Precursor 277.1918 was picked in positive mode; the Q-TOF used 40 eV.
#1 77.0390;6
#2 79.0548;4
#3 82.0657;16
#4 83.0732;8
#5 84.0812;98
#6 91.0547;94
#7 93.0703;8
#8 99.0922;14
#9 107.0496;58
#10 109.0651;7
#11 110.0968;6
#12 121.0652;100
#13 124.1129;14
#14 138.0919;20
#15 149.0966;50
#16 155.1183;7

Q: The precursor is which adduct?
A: [M+H]+
Q: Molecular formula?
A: C16H24N2O2
Q: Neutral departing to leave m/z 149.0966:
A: C6H12N2O
Q: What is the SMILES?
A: CCC(Oc1ccccc1C)C(=O)N1CCCC(N)C1
